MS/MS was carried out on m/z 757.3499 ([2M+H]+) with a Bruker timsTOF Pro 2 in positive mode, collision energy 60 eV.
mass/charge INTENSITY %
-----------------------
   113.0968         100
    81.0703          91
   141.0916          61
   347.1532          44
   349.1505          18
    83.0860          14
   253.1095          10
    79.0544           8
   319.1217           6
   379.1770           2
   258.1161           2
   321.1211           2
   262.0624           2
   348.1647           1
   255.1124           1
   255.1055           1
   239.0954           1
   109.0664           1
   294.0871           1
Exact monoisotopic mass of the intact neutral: 378.1710
Which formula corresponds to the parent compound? C20H27ClN2O3
Anyone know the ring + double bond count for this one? 8
Putative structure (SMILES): COCCC1(C(=O)Nc2cc(C(=O)N3CCCCC3)ccc2Cl)CCC1
Compound: N-[2-chloro-5-(piperidine-1-carbonyl)phenyl]-1-(2-methoxyethyl)cyclobutane-1-carboxamide
